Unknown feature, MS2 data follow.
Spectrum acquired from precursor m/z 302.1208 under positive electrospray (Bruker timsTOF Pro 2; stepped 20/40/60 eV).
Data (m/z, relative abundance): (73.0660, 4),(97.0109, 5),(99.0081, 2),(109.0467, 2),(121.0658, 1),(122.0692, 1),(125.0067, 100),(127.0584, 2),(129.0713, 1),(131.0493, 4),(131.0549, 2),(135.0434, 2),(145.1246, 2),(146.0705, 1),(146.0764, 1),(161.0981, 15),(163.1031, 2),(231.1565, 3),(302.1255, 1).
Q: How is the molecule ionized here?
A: [M+H]+
Q: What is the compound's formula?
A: C17H19NO2S
Q: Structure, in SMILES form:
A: COc1ccc(C(NC(=O)c2ccc(C)s2)C2CC2)cc1
Q: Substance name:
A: N-[cyclopropyl(4-methoxyphenyl)methyl]-5-methylthiophene-2-carboxamide
